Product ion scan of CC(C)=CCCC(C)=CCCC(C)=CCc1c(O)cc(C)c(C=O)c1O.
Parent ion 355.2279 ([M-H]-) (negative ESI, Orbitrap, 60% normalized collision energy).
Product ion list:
{"ms2": [[217.0865, 22], [215.0708, 4], [203.0710, 10], [189.0918, 4], [189.0554, 5], [175.0400, 42], [164.0479, 4], [163.0400, 100], [147.0452, 7], [136.0530, 6], [135.0452, 12], [119.0503, 4]]}
